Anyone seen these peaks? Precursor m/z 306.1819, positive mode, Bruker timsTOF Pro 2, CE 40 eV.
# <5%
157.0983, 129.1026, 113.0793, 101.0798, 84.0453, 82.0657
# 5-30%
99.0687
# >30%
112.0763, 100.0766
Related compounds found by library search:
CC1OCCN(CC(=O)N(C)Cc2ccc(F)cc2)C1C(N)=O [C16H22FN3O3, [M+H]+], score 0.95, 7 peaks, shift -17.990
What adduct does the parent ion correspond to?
[M+H]+
Determine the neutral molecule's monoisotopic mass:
305.1739
Formulas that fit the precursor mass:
C9H23N9OS (0.0 ppm), C13H24FN3O4 (-1.5 ppm), C16H23N3O3 (+2.2 ppm), C10H24N7O2P (+5.6 ppm), C16H26ClF2N (+8.0 ppm); 15 CHNOPSFCl formulas within 10 ppm
Molecular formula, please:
C16H23N3O3
Major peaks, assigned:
157.0983 C7H13N2O2+, 112.0763 C6H10NO+, 100.0766 C5H10NO+, 99.0687 C5H9NO+, 84.0453 C4H6NO+
Anything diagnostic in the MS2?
100.0766 = methylene-morpholinium
Suggested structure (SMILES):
CCc1cccc(NC(=O)CN2CCOC(C)C2C(N)=O)c1
